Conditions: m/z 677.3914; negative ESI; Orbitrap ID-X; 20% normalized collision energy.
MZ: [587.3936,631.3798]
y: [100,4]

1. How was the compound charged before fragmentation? [M+HCOO]-
2. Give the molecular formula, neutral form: C36H56O9
3. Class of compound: Lipids and lipid-like molecules > Prenol lipids > Terpene glycosides
4. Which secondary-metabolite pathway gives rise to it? Terpenoids > Triterpenoids
5. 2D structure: CC1CCC2(C(=O)O)CCC3(C(=O)O)C(=CCC4C5(C)CCC(OC6OC(C)C(O)C(O)C6O)C(C)(C)C5CCC43C)C2C1C
6. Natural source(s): Tetraena coccinea, Uncaria tomentosa and 5 more
